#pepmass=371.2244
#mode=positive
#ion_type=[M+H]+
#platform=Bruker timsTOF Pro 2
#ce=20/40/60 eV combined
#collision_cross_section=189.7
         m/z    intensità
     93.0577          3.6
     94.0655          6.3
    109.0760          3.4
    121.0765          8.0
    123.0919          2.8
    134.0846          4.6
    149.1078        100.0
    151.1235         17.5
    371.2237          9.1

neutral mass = 370.2169
precursor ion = C21H28FN4O+
formula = C21H27FN4O
groups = amide, tertiary amine, aniline nitrogen, benzene ring, pyridine, piperidine, aryl fluoride
smiles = CCN(C)c1ccc(CN2CCC(C(=O)Nc3ccc(F)cc3)CC2)cn1
